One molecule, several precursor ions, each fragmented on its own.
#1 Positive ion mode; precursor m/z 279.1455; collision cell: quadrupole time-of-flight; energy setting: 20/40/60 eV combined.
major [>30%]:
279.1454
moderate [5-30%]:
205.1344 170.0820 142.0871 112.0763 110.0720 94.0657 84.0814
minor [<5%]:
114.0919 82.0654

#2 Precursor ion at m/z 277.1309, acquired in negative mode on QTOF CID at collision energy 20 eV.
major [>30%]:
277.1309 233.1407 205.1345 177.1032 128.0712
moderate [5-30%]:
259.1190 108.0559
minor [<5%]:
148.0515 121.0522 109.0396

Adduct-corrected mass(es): 278.1382 from 279.1455 as [M+H]+; 278.1382 from 277.1309 as [M-H]-.
formula	C13H18N4O3
fragments	from the [M+H]+ precursor, 142.0871 C7H12NO2+; 112.0763 C6H10NO+; 110.0720 C5H8N3+; 94.0657 C6H8N+; 84.0814 C5H10N+
smiles	O=C(O)C1CCCCN1C(=O)Cn1cc(C2CC2)nn1
name	1-[2-(4-cyclopropyl-1H-1,2,3-triazol-1-yl)acetyl]piperidine-2-carboxylic acid
